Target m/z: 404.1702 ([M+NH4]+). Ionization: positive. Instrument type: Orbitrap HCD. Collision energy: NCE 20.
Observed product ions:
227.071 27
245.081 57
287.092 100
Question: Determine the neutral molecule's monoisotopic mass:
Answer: 386.1366
Question: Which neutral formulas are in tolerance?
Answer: C21H22O7 (-0.5 ppm), C9H22F4N6O4S (+1.1 ppm), C14H28ClN2O6P (-2.5 ppm); 64 CHNOPSFCl formulas within 5 ppm
Question: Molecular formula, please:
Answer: C21H22O7
Question: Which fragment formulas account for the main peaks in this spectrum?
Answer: 287.092 C16H15O5+; 245.081 C14H13O4+; 227.071 C14H11O3+
Question: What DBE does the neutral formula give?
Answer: 11
Question: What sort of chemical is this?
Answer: Coumarins and derivatives / Pyranocoumarins
Question: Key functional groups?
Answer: ester, benzene ring
Question: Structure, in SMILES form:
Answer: CC=C(C)C(=O)OC1c2c(ccc3ccc(=O)oc23)OC(C)(C)C1OC(C)=O
Question: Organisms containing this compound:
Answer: Peucedanum japonicum, Seseli gummiferum, Seseli cuneifolium, Angelica keiskei and others
